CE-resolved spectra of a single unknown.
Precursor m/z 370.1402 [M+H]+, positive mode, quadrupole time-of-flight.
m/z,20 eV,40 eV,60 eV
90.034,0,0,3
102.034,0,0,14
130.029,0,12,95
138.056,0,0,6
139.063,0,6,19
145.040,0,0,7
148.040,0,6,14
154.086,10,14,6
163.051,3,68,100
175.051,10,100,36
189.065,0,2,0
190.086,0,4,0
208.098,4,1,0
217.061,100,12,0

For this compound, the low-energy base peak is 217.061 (C11H9N2O3+) and the high-energy base peak is 163.051 (C8H7N2O2+).
1. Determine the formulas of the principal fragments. 217.061 C11H9N2O3+, 175.051 C9H7N2O2+, 163.051 C8H7N2O2+, 154.086 C8H12NO2+, 148.040 C8H6NO2+, 139.063 C7H9NO2+, 130.029 C8H4NO+, 102.034 C7H4N+
2. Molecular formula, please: C19H19N3O5
3. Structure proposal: COc1ccc(OC)c(NC(=O)CCn2[nH]c(=O)c3ccccc3c2=O)c1
